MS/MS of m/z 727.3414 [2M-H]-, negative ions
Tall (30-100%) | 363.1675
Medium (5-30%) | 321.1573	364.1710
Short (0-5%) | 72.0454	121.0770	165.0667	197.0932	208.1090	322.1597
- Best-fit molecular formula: C17H24N4O5
- Connectivity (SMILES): CC(=O)N(CC(=O)O)CC1CN(C(=O)c2cc(C3CC3)n(C)n2)CCO1
- Name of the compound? 2-(N-{[4-(5-cyclopropyl-1-methyl-1H-pyrazole-3-carbonyl)morpholin-2-yl]methyl}acetamido)acetic acid
- Which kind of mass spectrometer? Bruker timsTOF Pro 2
- CE: 20/40/60 eV combined
- CCS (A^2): 256.5
